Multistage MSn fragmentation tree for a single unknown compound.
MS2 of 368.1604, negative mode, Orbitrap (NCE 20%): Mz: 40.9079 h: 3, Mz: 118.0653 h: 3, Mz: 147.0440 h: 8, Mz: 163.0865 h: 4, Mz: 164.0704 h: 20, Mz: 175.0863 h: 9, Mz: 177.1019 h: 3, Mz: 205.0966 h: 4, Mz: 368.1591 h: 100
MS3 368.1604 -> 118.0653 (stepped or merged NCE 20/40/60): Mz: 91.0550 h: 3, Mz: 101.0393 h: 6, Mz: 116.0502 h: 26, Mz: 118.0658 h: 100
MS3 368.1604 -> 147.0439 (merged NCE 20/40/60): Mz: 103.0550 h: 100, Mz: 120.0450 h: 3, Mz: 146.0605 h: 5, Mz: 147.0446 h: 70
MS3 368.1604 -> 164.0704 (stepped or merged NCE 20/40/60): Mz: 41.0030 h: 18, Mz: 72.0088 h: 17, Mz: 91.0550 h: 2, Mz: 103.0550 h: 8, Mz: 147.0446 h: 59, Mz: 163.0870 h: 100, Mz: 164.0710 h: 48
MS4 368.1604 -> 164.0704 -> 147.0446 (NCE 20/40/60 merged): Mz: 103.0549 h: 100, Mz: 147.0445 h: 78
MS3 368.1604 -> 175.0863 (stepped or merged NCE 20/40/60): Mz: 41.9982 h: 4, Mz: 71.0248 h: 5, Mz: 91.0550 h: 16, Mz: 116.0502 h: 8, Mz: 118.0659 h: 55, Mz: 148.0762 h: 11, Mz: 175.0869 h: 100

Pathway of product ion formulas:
C20H22N3O4- -(C12H14N2O4)-> C8H8N-
C20H22N3O4- -(C13H17O3)-> C7H5N3O-
What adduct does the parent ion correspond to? [M-H]-. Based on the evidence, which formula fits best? C20H23N3O4. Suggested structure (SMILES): O=C(Cn1nc2c(cc1=O)CCCCC2)NC(Cc1ccccc1)C(=O)O.
